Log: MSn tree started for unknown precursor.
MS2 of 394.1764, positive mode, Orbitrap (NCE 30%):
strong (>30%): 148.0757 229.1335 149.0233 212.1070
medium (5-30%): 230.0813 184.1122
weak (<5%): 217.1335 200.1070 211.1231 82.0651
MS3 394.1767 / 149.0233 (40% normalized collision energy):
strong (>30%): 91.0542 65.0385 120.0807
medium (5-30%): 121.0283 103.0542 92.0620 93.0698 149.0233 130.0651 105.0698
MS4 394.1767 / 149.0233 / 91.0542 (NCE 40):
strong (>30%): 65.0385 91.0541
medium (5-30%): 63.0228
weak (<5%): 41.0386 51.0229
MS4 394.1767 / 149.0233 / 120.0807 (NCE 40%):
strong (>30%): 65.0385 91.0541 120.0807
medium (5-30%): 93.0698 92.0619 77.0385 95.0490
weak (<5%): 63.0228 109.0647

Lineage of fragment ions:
C22H24N3O4+, minus C14H19N3O gives C8H5O3+
{"adduct": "[M+H]+", "formula": "C22H23N3O4", "smiles": "Cc1ccc2c(c1)C(=O)NC1(CCN(C(=O)c3ccc4c(c3)OCO4)CC1)N2C"}
